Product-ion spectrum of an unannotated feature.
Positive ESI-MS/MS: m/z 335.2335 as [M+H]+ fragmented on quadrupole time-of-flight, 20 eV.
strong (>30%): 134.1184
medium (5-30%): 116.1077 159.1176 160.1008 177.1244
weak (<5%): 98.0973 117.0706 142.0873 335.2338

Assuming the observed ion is [M+H]+, M is 335.2335 - 1.0073 = 334.2262 Da.
How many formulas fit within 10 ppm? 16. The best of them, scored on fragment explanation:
C16H31FN2O4 -1.7 ppm, 78%
C19H30N2O3 +1.7 ppm, 100%
C13H31N6O2P +4.8 ppm, 78%
C12H27FN8O2 +6.4 ppm, 78%
C16H34N2O3S -8.3 ppm, 78%
Fragment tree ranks C19H30N2O3 first (+1.7 ppm, RDBE 6).
Diagnostic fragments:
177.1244 C7H17N2O3+, loss of C12H14
160.1008 C10H12N2+, loss of C9H19O3
159.1176 C12H15+, loss of C7H16N2O3
134.1184 C6H16NO2+, loss of C13H15NO
116.1077 C6H14NO+, loss of C13H17NO2
Parts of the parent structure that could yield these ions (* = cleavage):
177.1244 *NC(=O)N(CC(C)O)C(C)CO
159.1176 *C1CCc2ccc(C(C)C)cc21
134.1184 *N(CC(C)O)C(C)CO
The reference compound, CC(C)c1ccc2c(c1)C(NC(=O)N(CC(C)O)C(C)CO)CC2, has the formula C19H30N2O3.
